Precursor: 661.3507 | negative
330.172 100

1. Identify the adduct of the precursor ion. [2M-H]-
2. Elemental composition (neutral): C19H25NO4
3. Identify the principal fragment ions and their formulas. 330.172 C19H24NO4-
4. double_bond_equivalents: 8
5. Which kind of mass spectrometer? Bruker timsTOF Pro 2
6. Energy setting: 20 eV
7. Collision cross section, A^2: 270.2
